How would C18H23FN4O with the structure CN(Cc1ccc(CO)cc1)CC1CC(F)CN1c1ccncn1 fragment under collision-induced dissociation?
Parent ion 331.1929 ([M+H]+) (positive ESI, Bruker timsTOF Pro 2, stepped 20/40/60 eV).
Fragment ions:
ProductMz	Rel. Int. (%)	Ion
77.040	17
82.066	2	C5H8N+
91.055	16
93.070	18
121.065	21	C8H9O+
160.088	29
180.094	100	C9H11FN3+
211.136	2	C10H16FN4+
331.194	89	C18H24FN4O+
